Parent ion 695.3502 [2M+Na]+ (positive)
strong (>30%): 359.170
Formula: C16H24N4O4
Rdbe: 7
Instrument: Bruker timsTOF Pro 2
Collision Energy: stepped 20/40/60 eV
Ccs: 270.2
